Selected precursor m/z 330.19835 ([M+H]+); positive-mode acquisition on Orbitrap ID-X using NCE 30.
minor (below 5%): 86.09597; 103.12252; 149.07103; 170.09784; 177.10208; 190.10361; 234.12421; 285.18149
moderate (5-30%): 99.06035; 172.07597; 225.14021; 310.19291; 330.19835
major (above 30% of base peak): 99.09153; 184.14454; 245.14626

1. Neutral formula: C16H25F2N3O2
2. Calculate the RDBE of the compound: 5
3. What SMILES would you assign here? O=C(CN1CCN(C(=O)C2CCCC(F)(F)C2)CC1)NC1CC1
4. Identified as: N-cyclopropyl-2-[4-(3,3-difluorocyclohexanecarbonyl)piperazin-1-yl]acetamide
